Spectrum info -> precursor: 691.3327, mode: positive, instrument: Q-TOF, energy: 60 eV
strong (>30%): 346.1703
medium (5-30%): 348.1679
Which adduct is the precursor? [2M+H]+
Determine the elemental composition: C17H23N5OS
Best-matching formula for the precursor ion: C34H47N10O2S2+
Give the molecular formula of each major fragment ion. 346.1703 C17H24N5OS+
